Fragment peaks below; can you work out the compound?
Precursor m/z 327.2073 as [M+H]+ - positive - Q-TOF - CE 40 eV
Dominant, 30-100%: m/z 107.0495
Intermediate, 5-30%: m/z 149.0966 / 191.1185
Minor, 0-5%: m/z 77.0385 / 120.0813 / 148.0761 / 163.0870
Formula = C20H26N2O2
Smiles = c1cc(CNc2cc(C(=O)NCC)ccc2C)ccc1OCCC
